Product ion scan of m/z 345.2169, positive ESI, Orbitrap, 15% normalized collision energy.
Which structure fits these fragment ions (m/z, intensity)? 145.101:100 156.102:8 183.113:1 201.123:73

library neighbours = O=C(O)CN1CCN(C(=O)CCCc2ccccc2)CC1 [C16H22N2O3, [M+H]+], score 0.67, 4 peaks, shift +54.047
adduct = [M+H]+
formula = C20H28N2O3
rdbe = 8
smiles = CC1CC(CO)CN(C(=O)C(=O)NC2CC(C)(C)c3ccccc32)C1
